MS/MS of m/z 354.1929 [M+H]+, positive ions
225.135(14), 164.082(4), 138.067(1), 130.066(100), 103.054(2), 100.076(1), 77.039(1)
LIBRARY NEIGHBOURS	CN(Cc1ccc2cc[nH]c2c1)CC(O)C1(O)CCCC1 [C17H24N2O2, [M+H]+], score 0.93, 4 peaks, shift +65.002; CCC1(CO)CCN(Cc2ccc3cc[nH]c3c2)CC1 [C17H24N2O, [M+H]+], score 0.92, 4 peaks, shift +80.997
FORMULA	C19H23N5O2
SMILES	Cn1ccnc(NCC2CN(Cc3cccc4cc[nH]c34)CCO2)c1=O
NAME	3-[({4-[(1H-indol-7-yl)methyl]morpholin-2-yl}methyl)amino]-1-methyl-1,2-dihydropyrazin-2-one
INSTRUMENT	Bruker timsTOF Pro 2
COLLISION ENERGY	40 eV
CCS	181.4
